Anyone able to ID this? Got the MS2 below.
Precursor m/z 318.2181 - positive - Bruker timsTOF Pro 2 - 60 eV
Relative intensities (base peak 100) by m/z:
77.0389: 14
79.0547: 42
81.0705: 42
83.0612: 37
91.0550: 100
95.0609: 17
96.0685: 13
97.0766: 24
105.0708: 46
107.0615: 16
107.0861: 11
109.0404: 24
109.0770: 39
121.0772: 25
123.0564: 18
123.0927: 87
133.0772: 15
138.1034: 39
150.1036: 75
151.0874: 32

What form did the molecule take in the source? [M+H]+
Chemical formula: C18H27N3O2
Structure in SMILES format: Cn1ccnc1C1OCCC1NC(=O)C1CC1C1CCCCC1
Identified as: 2-cyclohexyl-N-[(2S,3S)-2-(1-methyl-1H-imidazol-2-yl)oxolan-3-yl]cyclopropane-1-carboxamide
